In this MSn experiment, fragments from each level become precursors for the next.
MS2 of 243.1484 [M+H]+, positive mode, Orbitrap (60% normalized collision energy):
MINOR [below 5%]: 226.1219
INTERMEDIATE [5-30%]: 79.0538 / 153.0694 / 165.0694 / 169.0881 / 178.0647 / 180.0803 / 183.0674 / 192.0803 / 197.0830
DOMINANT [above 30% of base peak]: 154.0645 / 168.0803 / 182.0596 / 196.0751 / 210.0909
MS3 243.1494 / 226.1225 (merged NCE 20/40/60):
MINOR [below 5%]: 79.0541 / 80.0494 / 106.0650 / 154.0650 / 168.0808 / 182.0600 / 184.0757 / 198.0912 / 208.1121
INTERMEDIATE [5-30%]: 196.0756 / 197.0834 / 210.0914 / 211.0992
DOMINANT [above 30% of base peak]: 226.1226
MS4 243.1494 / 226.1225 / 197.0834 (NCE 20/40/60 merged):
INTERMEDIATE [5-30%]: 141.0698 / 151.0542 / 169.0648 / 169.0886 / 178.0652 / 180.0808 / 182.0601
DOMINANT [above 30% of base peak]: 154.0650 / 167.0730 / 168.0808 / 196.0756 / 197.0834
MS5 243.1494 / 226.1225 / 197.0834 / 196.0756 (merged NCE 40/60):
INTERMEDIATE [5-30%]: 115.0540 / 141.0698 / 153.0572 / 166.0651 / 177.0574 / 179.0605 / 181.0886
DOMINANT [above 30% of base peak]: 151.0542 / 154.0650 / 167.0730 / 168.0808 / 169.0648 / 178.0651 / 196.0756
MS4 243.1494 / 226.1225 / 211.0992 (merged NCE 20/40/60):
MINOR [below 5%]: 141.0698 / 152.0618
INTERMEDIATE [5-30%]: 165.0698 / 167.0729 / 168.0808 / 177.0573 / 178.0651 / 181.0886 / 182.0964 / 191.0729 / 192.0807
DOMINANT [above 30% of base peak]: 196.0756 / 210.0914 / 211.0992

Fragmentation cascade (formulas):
C15H19N2O+, minus H3N gives C15H16NO+, minus C2H5 gives C13H11NO+, minus H gives C13H10NO+
C15H19N2O+, minus H3N gives C15H16NO+, minus CH3 gives C14H13NO+
formula	C15H18N2O
class	Organoheterocyclic compounds > Quinolines and derivatives > Quinolones and derivatives
np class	Alkaloids / Pseudoalkaloids
smiles	CC1=CC2Cc3[nH]c(=O)ccc3C(N)(C1)C2=CC
name	Huperzine A
